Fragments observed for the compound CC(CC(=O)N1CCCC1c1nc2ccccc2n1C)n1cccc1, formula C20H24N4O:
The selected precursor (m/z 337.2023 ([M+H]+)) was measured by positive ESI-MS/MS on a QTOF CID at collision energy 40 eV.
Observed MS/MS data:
intense [>30%]: 185.1080. moderate [5-30%]: 70.0655 94.0655 133.0765 170.0843. faint [<5%]: 136.0761 169.0763 202.1334.
